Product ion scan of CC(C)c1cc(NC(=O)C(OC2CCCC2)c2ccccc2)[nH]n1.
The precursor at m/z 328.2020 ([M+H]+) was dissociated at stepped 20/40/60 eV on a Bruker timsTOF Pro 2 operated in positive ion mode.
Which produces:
  242.1300 [100]
  214.1349 [70]
  172.0872 [26]
  94.0403 [15]
  198.1028 [12]
  136.0872 [11]
  107.0495 [6]
  260.1395 [6]
